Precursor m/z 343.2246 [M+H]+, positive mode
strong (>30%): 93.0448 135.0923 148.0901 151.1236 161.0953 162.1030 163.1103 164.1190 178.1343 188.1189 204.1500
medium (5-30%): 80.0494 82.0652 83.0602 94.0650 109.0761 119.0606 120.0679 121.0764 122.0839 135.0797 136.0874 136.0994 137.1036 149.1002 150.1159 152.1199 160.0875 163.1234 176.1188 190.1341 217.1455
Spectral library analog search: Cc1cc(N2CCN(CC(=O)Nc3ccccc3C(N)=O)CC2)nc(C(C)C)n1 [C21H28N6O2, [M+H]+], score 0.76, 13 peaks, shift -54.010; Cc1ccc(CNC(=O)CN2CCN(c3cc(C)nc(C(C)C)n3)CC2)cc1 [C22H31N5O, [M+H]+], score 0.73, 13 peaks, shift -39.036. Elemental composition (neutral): C18H26N6O. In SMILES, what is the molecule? Cc1cc(N2CCN(Cc3noc(C4CC4)n3)CC2)nc(C(C)C)n1. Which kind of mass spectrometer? Bruker timsTOF Pro 2. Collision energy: 60 eV. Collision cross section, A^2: 195.1.
